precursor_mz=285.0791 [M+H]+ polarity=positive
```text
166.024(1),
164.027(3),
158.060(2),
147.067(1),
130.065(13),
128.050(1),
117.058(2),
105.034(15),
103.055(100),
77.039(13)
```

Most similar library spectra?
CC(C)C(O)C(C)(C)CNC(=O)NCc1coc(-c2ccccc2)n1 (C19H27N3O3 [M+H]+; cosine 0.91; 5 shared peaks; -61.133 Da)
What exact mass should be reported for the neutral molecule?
284.0716
Formulas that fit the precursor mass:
C16H13ClN2O (+0.6 ppm), C7H17N4O4PS (+3.6 ppm), C10H15ClF2N2O3 (-7.4 ppm), C11H15F3O3S (+8.5 ppm), C11H19ClFO3P (-9.2 ppm); 39 CHNOPSFCl formulas within 10 ppm
Predicted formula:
C16H13ClN2O
Give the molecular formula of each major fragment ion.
130.065 C9H8N+; 77.039 C6H5+
Detected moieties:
aniline nitrogen, benzene ring, aryl chloride
Proposed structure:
Clc1ccccc1NCc1coc(-c2ccccc2)n1
Name:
2-chloro-N-[(2-phenyl-1,3-oxazol-4-yl)methyl]aniline
Instrument:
Bruker timsTOF Pro 2
Which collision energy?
40 eV
Collision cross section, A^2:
161.6
